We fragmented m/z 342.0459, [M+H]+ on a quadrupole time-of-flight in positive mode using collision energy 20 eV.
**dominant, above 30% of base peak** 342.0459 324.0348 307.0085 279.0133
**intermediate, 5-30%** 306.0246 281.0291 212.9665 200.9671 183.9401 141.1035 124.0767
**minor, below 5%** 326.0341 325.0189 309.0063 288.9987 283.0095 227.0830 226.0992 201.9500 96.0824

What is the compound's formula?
C13H16BrN3O3
2D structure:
NC(=O)CC1(O)CCCN(C(=O)c2ncccc2Br)C1
Which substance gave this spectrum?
2-[1-(3-bromopyridine-2-carbonyl)-3-hydroxypiperidin-3-yl]acetamide
